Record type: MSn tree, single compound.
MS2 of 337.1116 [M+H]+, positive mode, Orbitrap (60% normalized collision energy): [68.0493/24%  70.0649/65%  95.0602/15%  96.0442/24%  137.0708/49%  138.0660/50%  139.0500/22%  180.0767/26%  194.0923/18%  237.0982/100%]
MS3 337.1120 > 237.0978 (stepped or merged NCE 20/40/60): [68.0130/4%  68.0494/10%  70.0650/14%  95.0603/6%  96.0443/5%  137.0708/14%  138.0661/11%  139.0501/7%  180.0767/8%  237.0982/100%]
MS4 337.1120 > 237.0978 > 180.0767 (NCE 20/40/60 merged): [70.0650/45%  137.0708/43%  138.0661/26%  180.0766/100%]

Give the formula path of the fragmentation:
C12H16F3N4O4+ -(C2H3F3O)-> C10H13N4O3+ -(C2H3NO)-> C8H10N3O2+
1. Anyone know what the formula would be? C12H15F3N4O4
2. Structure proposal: O=c1cc(N2CCC(NC(=O)OCC(F)(F)F)C2)[nH]c(=O)n1C
